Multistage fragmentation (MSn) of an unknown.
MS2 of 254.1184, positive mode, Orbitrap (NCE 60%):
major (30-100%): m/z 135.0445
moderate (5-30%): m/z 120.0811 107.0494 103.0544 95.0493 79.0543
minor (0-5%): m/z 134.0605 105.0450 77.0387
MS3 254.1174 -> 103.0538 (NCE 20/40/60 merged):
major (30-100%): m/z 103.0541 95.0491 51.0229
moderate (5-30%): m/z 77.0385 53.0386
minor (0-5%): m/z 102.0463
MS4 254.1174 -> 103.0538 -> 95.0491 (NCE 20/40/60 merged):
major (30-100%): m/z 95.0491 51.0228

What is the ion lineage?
C16H16NO2+ -(C8H9NO2)-> C8H7+
- Adduct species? [M+H]+
- MolecularFormula: C16H15NO2
- What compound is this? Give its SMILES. c1ccc(C2COC(c3ccc(C)cc3O)=N2)cc1
